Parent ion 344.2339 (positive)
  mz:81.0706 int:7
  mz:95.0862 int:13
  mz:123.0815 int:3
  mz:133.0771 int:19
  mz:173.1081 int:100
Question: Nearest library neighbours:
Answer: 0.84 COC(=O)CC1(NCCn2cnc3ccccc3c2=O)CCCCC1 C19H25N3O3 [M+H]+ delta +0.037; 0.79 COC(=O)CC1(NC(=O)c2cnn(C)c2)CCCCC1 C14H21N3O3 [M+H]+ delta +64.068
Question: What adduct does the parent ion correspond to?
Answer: [M+H]+
Question: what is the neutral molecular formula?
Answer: C20H29N3O2
Question: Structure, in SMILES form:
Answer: CC(C)(NC(=O)CC1CCCC(OC)C1)c1nc2ccccc2n1C
Question: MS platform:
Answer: Bruker timsTOF Pro 2
Question: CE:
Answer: 40 eV
Question: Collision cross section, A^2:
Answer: 182.9
